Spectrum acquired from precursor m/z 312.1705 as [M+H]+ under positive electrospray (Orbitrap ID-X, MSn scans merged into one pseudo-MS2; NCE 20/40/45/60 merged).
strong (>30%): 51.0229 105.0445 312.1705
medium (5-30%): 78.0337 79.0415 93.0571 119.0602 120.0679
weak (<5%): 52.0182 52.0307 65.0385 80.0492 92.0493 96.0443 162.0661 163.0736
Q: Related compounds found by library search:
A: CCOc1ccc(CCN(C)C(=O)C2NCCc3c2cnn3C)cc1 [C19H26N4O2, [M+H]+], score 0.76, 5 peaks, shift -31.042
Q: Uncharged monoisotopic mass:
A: 311.1634
Q: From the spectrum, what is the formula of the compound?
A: C18H21N3O2
Q: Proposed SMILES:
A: CC(C)(C)c1ccccc1OCC(=O)NN=Cc1ccncc1
Q: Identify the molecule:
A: 2-(2-tert-butylphenoxy)-N'-(4-pyridinylmethylene)acetohydrazide
